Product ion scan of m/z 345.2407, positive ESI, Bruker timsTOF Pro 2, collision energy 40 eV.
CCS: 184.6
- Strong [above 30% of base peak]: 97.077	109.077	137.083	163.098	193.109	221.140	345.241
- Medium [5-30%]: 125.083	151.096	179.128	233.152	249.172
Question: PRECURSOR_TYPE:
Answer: [M+H]+
Question: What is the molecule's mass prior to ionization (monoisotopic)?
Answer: 344.2325
Question: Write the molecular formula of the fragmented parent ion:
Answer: C18H29N6O+
Question: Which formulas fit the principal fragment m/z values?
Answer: 221.140 C11H17N4O+; 193.109 C9H13N4O+; 163.098 C8H11N4+; 109.077 C6H9N2+; 97.077 C5H9N2+
Question: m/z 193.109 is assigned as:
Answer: C9H13N4O+
Question: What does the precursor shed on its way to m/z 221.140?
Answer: C7H12N2
Question: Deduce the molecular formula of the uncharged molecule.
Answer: C18H28N6O
Question: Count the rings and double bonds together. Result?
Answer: 8
Question: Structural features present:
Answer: aniline nitrogen; morpholine; pyrazole
Question: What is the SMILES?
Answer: c1c(C)nn(Cc2nnc(N3CC4(CCC4)OCC3C)n2CC)c1C
